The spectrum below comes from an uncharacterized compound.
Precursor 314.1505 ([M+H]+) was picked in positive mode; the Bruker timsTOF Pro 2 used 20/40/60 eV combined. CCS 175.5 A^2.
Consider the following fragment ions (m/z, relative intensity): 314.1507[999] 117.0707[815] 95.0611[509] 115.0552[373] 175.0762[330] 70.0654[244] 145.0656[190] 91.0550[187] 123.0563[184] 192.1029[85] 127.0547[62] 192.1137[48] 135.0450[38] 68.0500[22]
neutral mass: 313.1426
precursor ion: C17H20N3O3+
fragments: 175.0762 C11H11O2+, 117.0707 C9H9+, 115.0552 C9H7+, 95.0611 C5H7N2+, 70.0654 C4H8N+
diagnostic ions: 91.0550 = benzyl/tropylium, 70.0654 = pyrrolinium (proline/pyrrolidine immonium)
formula: C17H19N3O3
rdbe: 10
groups: amide, benzene ring, pyrrolidine, pyrazole
smiles: Cn1cc(CC(=O)N2CCCC2c2ccc3c(c2)OCO3)cn1
name: 1-[2-(1,3-dioxaindan-5-yl)pyrrolidin-1-yl]-2-(1-methyl-1H-pyrazol-4-yl)ethan-1-one
